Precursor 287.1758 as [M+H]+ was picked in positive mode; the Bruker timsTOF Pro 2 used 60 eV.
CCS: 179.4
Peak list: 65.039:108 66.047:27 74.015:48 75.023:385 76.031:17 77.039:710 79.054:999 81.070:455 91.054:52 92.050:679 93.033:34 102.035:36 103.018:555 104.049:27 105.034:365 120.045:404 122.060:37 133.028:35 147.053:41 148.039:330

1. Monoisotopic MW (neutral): 286.1681
2. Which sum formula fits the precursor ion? C17H23N2O2+
3. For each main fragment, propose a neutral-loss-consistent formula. 92.050 C6H6N+; 79.054 C6H7+; 77.039 C6H5+
4. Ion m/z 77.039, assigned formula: C6H5+
5. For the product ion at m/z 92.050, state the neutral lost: C11H17NO2
6. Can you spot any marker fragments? 105.034 = benzoyl; 77.039 = phenyl
7. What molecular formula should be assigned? C17H22N2O2
8. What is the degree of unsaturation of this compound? 8
9. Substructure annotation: amide, benzene ring
10. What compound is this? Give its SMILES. CCCNC(=O)c1cccc(C(=O)NC2CC=CCC2)c1
